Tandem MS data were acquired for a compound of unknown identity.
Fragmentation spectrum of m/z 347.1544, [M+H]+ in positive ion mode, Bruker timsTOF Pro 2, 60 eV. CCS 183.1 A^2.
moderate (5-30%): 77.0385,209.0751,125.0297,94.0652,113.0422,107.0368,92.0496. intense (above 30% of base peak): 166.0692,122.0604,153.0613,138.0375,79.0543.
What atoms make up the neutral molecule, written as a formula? C17H22N4O2S. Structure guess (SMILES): COc1cccc(CNC(=O)NCCc2nc3c(s2)CCCC3)n1.
